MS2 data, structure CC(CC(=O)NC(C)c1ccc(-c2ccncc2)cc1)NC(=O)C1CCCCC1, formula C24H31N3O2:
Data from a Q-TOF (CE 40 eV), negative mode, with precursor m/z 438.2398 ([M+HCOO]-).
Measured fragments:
+++, 30-100%: 239.119 [C15H15N2O-]. ++, 5-30%: 392.235 [C24H30N3O2-]	282.161 [C17H20N3O-]	265.134 [C17H17N2O-]	224.095	168.082 [C12H10N-]	126.093 [C7H12NO-]. +, 0-5%: 196.110	154.066 [C11H8N-].
Collision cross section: 217.7
